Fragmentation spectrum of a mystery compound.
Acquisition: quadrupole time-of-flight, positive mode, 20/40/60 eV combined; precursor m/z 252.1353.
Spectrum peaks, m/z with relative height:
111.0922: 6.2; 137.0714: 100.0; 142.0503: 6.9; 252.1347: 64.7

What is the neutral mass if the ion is [M+H]+? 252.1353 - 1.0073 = 251.1280 Da.
10 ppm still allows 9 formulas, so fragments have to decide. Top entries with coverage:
C10H22NO4P -2.5 ppm, 88%
C11H22ClNO3 -3.2 ppm, 88%
C12H17N3O3 +4.1 ppm, 100%
C10H14FN7 -5.8 ppm, 94%
Anyone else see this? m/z 142.0503 fits C6H8NO3+ from C12H17N3O3 but nothing from C10H14FN7.
Formula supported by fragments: C12H17N3O3, +4.1 ppm, RDBE 6.
Given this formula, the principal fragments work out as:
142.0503 C6H8NO3+, loss of C6H10N2
137.0714 C7H9N2O+, loss of C5H9NO2
111.0922 C6H11N2+, loss of C6H7NO3
The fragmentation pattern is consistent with Cc1nn(C)c(C)c1C(=O)N1CCC(C(=O)O)C1, formula C12H17N3O3.
